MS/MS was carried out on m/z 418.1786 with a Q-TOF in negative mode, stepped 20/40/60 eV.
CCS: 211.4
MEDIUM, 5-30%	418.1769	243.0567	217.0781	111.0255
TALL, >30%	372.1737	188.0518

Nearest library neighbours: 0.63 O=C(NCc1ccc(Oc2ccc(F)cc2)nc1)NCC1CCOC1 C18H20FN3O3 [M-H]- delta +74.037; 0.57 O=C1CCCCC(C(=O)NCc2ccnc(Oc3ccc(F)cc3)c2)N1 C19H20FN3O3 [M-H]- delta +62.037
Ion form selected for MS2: [M+HCOO]-
What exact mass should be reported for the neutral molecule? 373.1802
Possible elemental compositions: C20H24FN3O3 (+0.6 ppm), C17H25F2N3O4 (-2.5 ppm), C15H25ClFN7O (+2.9 ppm), C10H28N7O6P (-9.3 ppm); 67 CHNOPSFCl formulas within 10 ppm
State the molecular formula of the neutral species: C20H24FN3O3
Precursor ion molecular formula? C21H25FN3O5-
Which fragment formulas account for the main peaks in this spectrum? 372.1737 C20H23FN3O3-; 217.0781 C12H10FN2O-; 188.0518 C11H7FNO-; 111.0255 C6H4FO-
Annotation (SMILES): C1COC(C)(C)CC1NC(=O)NCc1ccc(Oc2ccc(F)cc2)nc1
